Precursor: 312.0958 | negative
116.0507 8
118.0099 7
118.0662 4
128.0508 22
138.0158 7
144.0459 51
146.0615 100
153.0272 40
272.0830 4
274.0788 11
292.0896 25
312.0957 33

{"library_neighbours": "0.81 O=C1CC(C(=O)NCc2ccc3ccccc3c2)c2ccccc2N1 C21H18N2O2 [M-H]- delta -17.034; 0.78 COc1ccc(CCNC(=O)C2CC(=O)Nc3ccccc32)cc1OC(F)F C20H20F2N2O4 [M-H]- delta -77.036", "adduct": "[M-H]-", "neutral_mass": "313.1027", "formula": "C17H13F2N3O", "neutral_losses": "FH (hydrogen fluoride) to 292.0896", "smiles": "N#Cc1cc(F)c(NCC2CC(=O)Nc3ccccc32)c(F)c1", "instrument": "Bruker timsTOF Pro 2", "collision_energy": "stepped 20/40/60 eV", "ccs": "170.8"}
